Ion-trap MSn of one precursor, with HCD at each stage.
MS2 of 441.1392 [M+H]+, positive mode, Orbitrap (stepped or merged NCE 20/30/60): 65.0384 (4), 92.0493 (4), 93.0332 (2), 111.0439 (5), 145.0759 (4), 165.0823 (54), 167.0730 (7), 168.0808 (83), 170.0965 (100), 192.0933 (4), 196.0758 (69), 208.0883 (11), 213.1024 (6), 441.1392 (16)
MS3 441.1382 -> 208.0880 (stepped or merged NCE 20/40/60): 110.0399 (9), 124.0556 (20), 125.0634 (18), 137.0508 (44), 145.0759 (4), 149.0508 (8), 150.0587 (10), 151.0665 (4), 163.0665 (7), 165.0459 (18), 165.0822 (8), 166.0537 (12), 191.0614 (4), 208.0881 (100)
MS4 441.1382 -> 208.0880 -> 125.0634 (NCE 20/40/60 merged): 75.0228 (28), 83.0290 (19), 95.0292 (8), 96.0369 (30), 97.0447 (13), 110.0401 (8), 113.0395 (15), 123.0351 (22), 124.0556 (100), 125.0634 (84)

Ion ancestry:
C22H22FN4O3S+ -(C12H11NO2S)-> C10H11FN3O+ -(C3H3N2O)-> C7H8FN+
{"formula": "C22H21FN4O3S", "smiles": "CN1c2ccc(F)cc2N(CCNC(=O)N(c2ccccc2)c2ccccc2)S1(=O)=O"}
